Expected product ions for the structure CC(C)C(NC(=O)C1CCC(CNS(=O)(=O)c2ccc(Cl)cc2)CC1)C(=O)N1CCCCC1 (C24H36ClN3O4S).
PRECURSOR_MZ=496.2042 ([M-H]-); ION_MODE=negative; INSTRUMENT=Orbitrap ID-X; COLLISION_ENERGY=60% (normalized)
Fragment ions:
1) x=63.9619 y=11
2) x=64.9697 y=19
3) x=126.0109 y=30
4) x=126.9950 y=3
5) x=174.9618 y=50
6) x=189.9726 y=100
7) x=284.0507 y=6
